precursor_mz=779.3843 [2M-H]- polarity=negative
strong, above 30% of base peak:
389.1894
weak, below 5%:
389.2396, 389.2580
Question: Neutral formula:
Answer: C21H27FN2O4
Question: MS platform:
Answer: Bruker timsTOF Pro 2
Question: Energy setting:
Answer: 20 eV
Question: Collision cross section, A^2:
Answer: 278.7
